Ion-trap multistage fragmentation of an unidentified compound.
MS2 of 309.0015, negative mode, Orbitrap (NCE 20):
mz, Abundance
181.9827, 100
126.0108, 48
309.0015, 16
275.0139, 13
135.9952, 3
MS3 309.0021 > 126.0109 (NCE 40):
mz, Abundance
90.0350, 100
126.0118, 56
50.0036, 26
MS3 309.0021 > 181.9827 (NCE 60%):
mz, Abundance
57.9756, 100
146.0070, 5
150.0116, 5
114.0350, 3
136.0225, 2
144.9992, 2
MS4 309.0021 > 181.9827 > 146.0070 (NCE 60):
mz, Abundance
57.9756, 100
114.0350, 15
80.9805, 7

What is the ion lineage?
C14H11Cl2N2S- -(C8H6ClNS)-> C6H5ClN-
C14H11Cl2N2S- -(C6H6ClN)-> C8H5ClNS- -(ClH)-> C8H4NS-
Ionized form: [M-H]-. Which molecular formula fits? C14H12Cl2N2S. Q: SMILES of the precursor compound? S=C(NCc1cccc(Cl)c1)Nc1ccc(Cl)cc1. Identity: N-(3-chlorobenzyl)-N'-(4-chlorophenyl)thiourea.
